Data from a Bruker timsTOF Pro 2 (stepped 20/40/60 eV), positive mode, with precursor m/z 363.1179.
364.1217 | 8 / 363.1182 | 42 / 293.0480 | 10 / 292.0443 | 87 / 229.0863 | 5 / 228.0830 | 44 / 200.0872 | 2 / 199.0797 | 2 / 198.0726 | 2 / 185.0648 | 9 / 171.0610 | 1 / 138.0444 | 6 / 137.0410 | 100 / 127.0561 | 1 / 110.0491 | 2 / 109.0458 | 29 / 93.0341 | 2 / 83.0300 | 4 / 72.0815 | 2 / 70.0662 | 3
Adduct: [M+H]+
Formula: C18H19FN2O3S
Precursor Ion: C18H20FN2O3S+
Fragments: 292.0443 C14H11FNO3S+, 228.0830 C14H11FNO+, 109.0458 C7H6F+
Smiles: c1cc(NC(=O)c2ccc(F)c(C)c2)ccc1S(=O)(=O)N1CCCC1
Name: 4-fluoro-3-methyl-N-[4-(pyrrolidine-1-sulfonyl)phenyl]benzamide
